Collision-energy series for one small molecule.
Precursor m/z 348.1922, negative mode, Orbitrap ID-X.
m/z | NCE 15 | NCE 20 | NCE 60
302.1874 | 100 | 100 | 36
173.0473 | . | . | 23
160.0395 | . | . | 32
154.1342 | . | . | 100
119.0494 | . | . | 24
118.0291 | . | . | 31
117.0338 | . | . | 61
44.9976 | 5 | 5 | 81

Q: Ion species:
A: [M+HCOO]-
Q: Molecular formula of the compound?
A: C17H25N3O2
Q: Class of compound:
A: Phenylpropanoids and polyketides / Coumarins and derivatives
Q: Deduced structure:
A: CN(C)CCCNCCCNc1cc(=O)oc2ccccc12
